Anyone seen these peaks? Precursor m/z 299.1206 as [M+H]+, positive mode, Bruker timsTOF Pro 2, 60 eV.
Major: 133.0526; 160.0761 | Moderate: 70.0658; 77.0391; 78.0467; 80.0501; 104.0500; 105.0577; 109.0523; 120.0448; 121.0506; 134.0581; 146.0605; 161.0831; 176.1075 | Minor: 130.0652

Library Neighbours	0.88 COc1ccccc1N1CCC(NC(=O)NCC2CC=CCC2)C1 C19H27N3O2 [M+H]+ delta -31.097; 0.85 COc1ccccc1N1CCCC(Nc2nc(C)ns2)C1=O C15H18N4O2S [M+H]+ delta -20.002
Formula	C14H16F2N2O3
Rdbe	7
Smiles	COc1ccccc1N1CCCC(NC(=O)C(F)F)C1=O
